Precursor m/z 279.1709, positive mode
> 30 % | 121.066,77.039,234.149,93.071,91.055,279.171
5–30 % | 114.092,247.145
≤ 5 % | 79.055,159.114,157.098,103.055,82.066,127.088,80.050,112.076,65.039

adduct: [M+H]+
formula: C15H22N2O3
diagnostic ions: 91.055 = benzyl/tropylium; 77.039 = phenyl
smiles: COCC1(C(N)=O)CCCN1Cc1ccc(CO)cc1
instrument: Bruker timsTOF Pro 2
collision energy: stepped 20/40/60 eV
ccs: 165.9
